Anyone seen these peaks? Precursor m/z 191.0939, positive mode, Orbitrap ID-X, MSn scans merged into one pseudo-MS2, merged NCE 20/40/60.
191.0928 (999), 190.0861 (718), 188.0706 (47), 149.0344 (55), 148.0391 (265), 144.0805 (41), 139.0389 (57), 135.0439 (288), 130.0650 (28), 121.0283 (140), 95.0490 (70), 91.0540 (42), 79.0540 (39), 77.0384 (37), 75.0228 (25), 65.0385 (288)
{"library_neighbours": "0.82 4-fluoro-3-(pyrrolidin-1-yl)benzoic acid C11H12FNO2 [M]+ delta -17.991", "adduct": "[M]+", "candidate_formulas": "C11H13NO2 (-0.9 ppm), C6H14ClN5 (+3.5 ppm)", "formula": "C11H13NO2", "diagnostic_ions": "77.0384 = phenyl", "groups": "carboxylic acid; aniline nitrogen; benzene ring; pyrrolidine", "smiles": "O=C(O)c1cccc(N2CCCC2)c1"}
